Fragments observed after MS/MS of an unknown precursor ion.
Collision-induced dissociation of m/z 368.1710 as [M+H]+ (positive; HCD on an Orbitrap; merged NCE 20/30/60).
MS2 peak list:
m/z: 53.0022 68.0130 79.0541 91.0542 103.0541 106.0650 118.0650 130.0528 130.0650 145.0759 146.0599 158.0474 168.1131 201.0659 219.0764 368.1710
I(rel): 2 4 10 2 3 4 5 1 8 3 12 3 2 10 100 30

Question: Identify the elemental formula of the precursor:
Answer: C19H22N5O3+
Question: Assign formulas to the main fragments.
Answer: 201.0659 C11H9N2O2+, 158.0474 C9H6N2O+, 79.0541 C6H7+, 68.0130 C3H2NO+
Question: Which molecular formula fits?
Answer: C19H21N5O3
Question: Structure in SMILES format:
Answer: C1CC(c2nc(C)no2)CCN1C(=O)c1cc(=O)n(-c2ccc(C)cc2)[nH]1
